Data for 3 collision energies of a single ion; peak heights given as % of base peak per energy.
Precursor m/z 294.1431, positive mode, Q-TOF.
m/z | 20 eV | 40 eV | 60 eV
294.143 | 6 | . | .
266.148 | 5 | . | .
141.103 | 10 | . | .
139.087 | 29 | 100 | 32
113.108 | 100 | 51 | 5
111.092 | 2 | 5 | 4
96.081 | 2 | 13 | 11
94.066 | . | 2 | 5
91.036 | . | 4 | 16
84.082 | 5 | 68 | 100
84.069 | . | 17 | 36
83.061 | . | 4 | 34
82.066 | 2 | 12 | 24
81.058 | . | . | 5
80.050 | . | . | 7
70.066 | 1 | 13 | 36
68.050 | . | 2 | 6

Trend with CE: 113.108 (C6H13N2+) dominant early, 84.082 (C5H10N+) dominant late.
Adduct: [M+H]+
Fragments: 141.103 C7H13N2O+; 113.108 C6H13N2+; 96.081 C6H10N+; 91.036 C4H5F2+; 84.082 C5H10N+; 84.069 C4H8N2+; 83.061 C4H7N2+; 82.066 C5H8N+
Formula: C12H18F3N3O2
Name: 4-cyclopropyl-3-oxo-N-(4,4,4-trifluorobutan-2-yl)piperazine-1-carboxamide
Smiles: CC(CC(F)(F)F)NC(=O)N1CCN(C2CC2)C(=O)C1
